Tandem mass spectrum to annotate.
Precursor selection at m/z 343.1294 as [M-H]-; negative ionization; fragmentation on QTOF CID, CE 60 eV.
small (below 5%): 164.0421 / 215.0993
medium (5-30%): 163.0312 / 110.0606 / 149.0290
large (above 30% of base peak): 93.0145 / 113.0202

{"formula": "C16H22F2N2O2S", "smiles": "CS(=O)CCNC(=O)N(Cc1cc(F)ccc1F)C1CCCC1"}
